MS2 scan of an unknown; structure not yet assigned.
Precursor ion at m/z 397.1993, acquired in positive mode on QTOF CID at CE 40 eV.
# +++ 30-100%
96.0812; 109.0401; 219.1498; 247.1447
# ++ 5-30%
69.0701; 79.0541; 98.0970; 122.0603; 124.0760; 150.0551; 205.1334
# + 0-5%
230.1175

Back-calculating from [M+H]+, 397.1993 - 1.0073 yields a neutral mass of 396.1920 Da.
The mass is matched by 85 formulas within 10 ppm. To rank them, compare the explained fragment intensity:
C17H25FN6O4 -0.3 ppm, 100%
C18H29N4O4P -1.6 ppm, 100%
C19H29ClN4O3 -2.0 ppm, 100%
C20H24N6O3 +2.6 ppm, 100%
C20H32N2O2S2 +3.8 ppm, 100%
Coverage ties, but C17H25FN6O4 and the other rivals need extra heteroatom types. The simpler C20H24N6O3 is right (+2.6 ppm; RDBE 12).
Fragment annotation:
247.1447 C14H19N2O2+, loss of C6H6N4O
219.1498 C13H19N2O+, loss of C7H6N4O2
109.0401 C5H5N2O+, loss of C15H20N4O2
98.0970 C6H12N+, loss of C14H13N5O3
96.0812 C6H10N+, loss of C14H15N5O3
Candidate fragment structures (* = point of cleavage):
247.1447 *C1CCCCCN1C(=O)c1noc2c1CCCC2
98.0970 *C1CCCCCN1*
96.0812 *C1CCCCCN1*
Structure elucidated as N1(C(=O)c2noc3c2CCCC3)CCCCCC1c1noc(-c2cnn(C)c2)n1; its formula is C20H24N6O3.
